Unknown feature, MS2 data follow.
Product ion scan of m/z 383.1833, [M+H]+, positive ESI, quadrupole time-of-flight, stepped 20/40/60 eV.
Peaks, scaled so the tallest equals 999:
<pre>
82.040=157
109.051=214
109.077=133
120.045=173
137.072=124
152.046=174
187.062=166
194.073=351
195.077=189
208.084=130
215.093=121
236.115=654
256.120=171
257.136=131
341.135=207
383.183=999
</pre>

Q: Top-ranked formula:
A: C19H22N6O3
Q: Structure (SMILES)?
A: CCCn1c2c(=O)n(C)c(=O)n(C)c2n2c(-c3ccc(OCC)cc3)nnc12
